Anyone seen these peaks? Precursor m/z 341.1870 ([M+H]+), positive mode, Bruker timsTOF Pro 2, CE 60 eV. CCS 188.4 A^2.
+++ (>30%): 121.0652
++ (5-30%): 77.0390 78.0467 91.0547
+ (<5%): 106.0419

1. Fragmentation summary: 121.0652 C8H9O+, 106.0419 C7H6O+, 91.0547 C7H7+, 78.0467 C6H6+, 77.0390 C6H5+
2. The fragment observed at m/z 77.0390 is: C6H5+
3. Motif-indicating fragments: 121.0652 = methoxybenzyl, 91.0547 = benzyl/tropylium, 77.0390 = phenyl
4. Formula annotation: C20H24N2O3
5. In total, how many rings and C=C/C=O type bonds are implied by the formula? 10
6. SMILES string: COc1ccc(CN2CCN(C(=O)C3CC3c3ccco3)CC2)cc1
